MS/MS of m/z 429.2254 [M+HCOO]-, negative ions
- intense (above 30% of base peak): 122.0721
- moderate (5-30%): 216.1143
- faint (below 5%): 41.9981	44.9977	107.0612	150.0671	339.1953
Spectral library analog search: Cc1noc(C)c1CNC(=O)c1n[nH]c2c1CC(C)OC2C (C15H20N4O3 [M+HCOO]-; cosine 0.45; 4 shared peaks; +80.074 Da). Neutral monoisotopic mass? 384.2274. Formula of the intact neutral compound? C20H28N6O2. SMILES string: C1CN(C(=O)c2n[nH]c3c2CC(C)OC3C)CCC1n1nnc2c1CCCC2. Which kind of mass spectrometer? Orbitrap ID-X. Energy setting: NCE 60%.
